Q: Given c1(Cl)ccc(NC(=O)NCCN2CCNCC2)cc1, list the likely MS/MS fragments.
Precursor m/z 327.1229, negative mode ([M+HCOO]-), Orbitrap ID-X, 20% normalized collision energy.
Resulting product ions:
m_z = 44.9977 intensity = 65
m_z = 126.0112 intensity = 80 ann = C6H5ClN-
m_z = 242.9861 intensity = 3
m_z = 281.1175 intensity = 100 ann = C13H18ClN4O-
